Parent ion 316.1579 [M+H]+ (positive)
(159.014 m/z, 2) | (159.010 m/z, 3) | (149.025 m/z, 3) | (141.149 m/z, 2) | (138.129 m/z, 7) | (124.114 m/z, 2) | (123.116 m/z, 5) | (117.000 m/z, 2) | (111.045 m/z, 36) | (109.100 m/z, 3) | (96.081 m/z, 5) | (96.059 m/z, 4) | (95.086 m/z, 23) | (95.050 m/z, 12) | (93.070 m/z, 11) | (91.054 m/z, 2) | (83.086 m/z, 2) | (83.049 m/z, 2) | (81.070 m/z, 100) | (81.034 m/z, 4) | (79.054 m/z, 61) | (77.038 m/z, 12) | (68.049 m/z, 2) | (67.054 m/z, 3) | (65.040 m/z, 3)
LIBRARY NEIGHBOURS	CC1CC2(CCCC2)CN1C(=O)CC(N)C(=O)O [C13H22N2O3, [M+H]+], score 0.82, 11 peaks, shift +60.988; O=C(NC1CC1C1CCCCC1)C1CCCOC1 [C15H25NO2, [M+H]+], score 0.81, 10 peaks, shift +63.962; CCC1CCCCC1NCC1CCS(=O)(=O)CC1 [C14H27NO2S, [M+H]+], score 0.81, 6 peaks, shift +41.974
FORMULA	C15H25NO4S
SMILES	C(NS(=O)(=O)c1cc(C)oc1C)C1(CCO)CCCCC1
INSTRUMENT	Bruker timsTOF Pro 2
COLLISION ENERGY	60 eV
CCS	172.1
